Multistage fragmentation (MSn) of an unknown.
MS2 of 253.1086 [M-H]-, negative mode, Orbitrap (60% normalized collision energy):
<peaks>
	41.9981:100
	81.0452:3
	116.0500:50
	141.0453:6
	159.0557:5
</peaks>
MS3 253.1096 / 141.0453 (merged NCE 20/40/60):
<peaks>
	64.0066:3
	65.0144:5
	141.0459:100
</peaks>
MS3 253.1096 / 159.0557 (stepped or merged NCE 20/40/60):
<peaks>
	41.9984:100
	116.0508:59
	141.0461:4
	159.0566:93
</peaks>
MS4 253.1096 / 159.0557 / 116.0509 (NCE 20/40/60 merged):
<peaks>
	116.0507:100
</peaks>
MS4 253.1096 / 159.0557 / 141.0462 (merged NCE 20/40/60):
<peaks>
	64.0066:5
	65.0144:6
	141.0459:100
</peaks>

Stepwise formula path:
C14H13N4O-, minus C5H8N2O gives C9H5N2-
C14H13N4O-, minus C5H6N2 gives C9H7N2O-, minus CHNO gives C8H6N-
C14H13N4O-, minus C5H6N2 gives C9H7N2O-, minus H2O gives C9H5N2-
1. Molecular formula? C14H14N4O
2. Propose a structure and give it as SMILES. c1c(CNC(=O)c2cc3ccccc3[nH]2)n[nH]c1C
